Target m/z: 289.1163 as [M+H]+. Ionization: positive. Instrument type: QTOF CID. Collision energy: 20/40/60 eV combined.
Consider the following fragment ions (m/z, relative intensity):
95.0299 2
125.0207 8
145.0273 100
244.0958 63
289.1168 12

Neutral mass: 288.1086. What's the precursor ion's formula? C13H16F3N2O2+. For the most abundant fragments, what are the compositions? 244.0958 C12H13F3NO+. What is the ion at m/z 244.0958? C12H13F3NO+. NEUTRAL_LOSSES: CH3NO (formamide (or NH3 + CO)) to 244.0958. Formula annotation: C13H15F3N2O2. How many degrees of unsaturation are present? 6. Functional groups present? amide; tertiary amine; benzene ring; morpholine; aryl fluoride. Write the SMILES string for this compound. NC(=O)C1C(C)OCCN1Cc1cc(F)c(F)cc1F.
